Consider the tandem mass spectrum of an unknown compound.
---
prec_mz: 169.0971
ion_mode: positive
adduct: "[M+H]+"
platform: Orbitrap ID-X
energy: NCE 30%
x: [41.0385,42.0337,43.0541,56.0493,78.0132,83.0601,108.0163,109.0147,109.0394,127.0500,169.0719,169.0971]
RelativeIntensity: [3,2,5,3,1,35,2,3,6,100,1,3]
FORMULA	C8H12N2O2
SMILES	Cc1nn(C(C)C)cc1C(=O)O
